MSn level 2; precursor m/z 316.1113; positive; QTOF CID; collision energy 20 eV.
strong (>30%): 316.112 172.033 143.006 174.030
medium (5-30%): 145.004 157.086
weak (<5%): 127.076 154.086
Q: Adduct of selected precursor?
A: [M+H]+
Q: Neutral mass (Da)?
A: 315.1037
Q: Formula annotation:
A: C15H19ClFNO3
Q: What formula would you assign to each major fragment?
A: 172.033 C8H8ClFN+; 157.086 C8H13O3+; 143.006 C7H5ClF+; 127.076 C7H11O2+
Q: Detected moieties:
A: carboxylic acid; secondary amine; benzene ring; aryl fluoride; aryl chloride
Q: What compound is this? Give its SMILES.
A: O=C(O)C(CNCc1ccc(Cl)cc1F)C1CCOCC1
